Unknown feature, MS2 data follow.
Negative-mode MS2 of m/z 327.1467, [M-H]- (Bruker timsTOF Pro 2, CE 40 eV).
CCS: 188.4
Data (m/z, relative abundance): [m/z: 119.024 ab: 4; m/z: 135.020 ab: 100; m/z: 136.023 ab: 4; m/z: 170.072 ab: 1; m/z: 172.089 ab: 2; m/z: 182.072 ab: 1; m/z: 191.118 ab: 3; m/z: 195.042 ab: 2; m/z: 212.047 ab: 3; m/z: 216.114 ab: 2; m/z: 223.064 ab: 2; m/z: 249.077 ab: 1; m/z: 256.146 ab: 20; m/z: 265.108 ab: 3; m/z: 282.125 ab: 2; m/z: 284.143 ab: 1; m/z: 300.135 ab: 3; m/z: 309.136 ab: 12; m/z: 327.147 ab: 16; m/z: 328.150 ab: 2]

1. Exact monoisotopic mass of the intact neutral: 328.1535
2. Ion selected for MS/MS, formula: C17H19N4O3-
3. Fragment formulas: 309.136 C17H17N4O2-, 265.108 C15H13N4O-, 191.118 C11H15N2O-, 135.020 C6H3N2O2-, 119.024 C6H3N2O-
4. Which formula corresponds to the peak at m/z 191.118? C11H15N2O-
5. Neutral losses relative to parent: H2O (water) to 309.136
6. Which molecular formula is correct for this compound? C17H20N4O3
7. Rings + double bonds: 10
8. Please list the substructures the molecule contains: amide; pyridine; morpholine
9. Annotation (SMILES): CC1CN(c2ccc(C(=O)Nc3ncccc3O)cn2)CC(C)O1
